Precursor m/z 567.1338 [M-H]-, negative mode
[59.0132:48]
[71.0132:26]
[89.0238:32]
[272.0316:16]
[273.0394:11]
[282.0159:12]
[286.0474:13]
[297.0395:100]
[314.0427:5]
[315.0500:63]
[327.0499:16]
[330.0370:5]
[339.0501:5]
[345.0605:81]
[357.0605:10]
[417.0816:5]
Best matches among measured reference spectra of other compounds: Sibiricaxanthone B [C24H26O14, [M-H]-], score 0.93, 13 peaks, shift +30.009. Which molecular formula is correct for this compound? C25H28O15. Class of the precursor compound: Benzopyrans. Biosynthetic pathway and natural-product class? Shikimates and Phenylpropanoids / Xanthones / Plant xanthones. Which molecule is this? Polygalaxanthone XI. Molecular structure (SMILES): COc1cc2c(=O)c3c(O)c(C4OC(CO)C(O)C(O)C4OC4OCC(O)(CO)C4O)c(O)cc3oc2cc1O. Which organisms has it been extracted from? Polygala tenuifolia. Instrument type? Orbitrap ID-X. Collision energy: 45% (normalized).
